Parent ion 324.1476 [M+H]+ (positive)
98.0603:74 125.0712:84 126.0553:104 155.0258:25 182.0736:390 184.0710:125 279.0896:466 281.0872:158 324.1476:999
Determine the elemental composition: C16H22ClN3O2. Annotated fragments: 279.0896 C14H16ClN2O2+, 182.0736 C10H13ClN+, 126.0553 C6H8NO2+, 125.0712 C6H9N2O+, 98.0603 C5H8NO+. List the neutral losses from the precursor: C2H7N (dimethylamine or ethylamine) to 279.0896. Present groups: amide, lactam, tertiary amine, benzene ring, aryl chloride. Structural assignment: CN(C)CC(NC(=O)CN1CCCC1=O)c1ccc(Cl)cc1. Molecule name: N-[1-(4-chlorophenyl)-2-(dimethylamino)ethyl]-2-(2-oxopyrrolidin-1-yl)acetamide. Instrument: Bruker timsTOF Pro 2. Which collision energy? 20 eV. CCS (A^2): 177.3.
